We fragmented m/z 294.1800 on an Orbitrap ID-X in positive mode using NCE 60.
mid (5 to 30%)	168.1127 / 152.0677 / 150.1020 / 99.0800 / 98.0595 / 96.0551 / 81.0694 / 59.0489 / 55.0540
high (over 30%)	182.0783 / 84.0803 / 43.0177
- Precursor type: [M+H]+
- What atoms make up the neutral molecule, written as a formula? C15H23N3O3
- Moieties: amide, pyrazole
- Resolved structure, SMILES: CC1CC(C)C(C(=O)Nc2cc(C3CCCOC3)[nH]n2)O1
